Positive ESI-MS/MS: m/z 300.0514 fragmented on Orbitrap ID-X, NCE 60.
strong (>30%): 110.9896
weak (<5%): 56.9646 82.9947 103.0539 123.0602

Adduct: [M+H-H2O]+
Formula: C16H15NO2S2
Groups: amide; alcohol; benzene ring; thiophene
Smiles: CC(O)(CNC(=O)c1ccsc1)c1cc2ccccc2s1
